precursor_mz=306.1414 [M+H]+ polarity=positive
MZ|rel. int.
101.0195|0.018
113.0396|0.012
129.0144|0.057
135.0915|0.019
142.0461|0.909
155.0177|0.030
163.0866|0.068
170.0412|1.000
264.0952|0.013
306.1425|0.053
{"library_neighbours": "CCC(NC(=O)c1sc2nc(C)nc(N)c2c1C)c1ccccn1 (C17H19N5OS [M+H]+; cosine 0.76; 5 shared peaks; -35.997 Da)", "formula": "C16H17F2N3O", "rdbe": "9", "groups": "amide, benzene ring, pyrazole, aryl fluoride", "smiles": "c1(F)ccc(F)c(N(C)C(=O)c2c3c(nn2C)CCCC3)c1", "instrument": "Orbitrap ID-X", "collision_energy": "45% (normalized)"}
